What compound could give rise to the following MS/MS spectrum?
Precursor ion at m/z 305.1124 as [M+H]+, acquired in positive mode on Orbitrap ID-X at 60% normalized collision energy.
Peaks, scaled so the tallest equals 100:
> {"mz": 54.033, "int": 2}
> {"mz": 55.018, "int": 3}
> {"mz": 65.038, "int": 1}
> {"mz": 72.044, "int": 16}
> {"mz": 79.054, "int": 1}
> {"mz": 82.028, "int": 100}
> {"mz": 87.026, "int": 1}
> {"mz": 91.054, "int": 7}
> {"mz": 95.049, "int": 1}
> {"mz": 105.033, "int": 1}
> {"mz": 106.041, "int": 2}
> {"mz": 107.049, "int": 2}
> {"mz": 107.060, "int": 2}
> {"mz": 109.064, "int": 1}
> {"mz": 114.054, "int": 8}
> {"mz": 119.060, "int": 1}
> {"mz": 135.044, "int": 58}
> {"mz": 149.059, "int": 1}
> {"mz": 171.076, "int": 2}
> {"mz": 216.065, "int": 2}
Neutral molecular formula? C15H16N2O5. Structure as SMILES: COC(=O)c1cc(C)ccc1Oc1cc(=O)n(C)c(=O)n1C.
